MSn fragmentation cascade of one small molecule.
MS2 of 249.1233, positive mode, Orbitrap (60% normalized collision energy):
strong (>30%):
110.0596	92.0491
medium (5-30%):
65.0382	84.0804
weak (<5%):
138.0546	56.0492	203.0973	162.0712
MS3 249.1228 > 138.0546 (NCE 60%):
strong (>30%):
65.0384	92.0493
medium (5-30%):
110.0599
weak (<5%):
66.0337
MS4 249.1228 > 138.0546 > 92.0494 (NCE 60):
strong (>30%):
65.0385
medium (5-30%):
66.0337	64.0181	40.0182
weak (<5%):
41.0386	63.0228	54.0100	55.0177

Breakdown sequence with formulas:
C13H17N2O3+ -(C6H9NO)-> C7H8NO2+ -(CH2O2)-> C6H6N+
Question: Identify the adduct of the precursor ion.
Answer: [M+H]+
Question: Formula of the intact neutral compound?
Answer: C13H16N2O3
Question: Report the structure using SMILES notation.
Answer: Cc1cccc(C(=O)N2CCCCC2C(=O)O)n1
